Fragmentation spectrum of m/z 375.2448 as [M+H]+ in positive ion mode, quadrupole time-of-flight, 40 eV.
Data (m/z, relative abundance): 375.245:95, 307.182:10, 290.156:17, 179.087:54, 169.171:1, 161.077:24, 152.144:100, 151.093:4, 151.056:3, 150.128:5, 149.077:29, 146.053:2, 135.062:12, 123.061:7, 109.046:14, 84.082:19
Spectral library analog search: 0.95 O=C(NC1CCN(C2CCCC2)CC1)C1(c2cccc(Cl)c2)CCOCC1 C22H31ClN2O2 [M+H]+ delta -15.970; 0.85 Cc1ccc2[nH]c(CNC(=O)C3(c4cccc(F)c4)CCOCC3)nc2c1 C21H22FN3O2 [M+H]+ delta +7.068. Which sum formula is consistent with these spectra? C22H31FN2O2. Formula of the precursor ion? C22H32FN2O2+. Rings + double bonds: 8. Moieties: amide; tertiary amine; benzene ring; piperidine; aryl fluoride. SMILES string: O=C(NC1CCN(C2CCCC2)CC1)C1(c2cccc(F)c2)CCOCC1.
